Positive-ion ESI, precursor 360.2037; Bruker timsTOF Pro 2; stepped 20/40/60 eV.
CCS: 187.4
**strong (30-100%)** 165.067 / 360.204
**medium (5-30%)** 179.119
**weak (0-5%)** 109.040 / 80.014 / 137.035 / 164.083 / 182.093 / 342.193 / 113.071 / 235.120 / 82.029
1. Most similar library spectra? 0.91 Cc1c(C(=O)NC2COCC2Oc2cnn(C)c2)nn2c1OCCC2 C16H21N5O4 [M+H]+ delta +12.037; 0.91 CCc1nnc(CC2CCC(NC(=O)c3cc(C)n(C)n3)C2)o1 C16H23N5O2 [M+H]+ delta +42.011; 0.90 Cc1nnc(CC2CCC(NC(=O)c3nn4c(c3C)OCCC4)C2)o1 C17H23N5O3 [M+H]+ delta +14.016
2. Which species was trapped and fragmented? [M+H]+
3. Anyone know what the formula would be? C18H25N5O3
4. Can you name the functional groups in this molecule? amide; pyrazole
5. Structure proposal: CCc1nnc(CC2CCC(NC(=O)c3nn4c(c3C)OCCC4)C2)o1
